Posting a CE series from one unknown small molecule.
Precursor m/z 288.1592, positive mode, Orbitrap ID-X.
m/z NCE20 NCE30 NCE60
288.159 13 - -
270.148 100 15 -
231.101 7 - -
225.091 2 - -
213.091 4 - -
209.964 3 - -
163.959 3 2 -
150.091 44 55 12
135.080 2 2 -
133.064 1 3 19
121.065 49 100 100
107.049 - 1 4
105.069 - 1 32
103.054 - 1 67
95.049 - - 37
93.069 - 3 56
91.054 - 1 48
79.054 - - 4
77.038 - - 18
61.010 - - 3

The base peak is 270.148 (C17H20NO2+) when the collision energy is low and 121.065 (C8H9O+) when it is high.
What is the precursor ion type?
[M+H]+
Determine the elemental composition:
C17H21NO3
To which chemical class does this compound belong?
Phenethylamines
What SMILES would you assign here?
CC(NCCc1ccc(O)cc1)C(O)c1ccc(O)cc1
Which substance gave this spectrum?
ritodrine
